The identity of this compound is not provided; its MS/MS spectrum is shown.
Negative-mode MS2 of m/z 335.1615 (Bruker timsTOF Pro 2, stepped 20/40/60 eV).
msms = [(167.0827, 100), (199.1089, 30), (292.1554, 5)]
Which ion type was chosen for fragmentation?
[M-H]-
Elemental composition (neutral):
C17H24N2O5
In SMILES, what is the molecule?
COC(=O)C1(C)CN(C(=O)NCc2ccc(O)c(OC)c2)CC1C
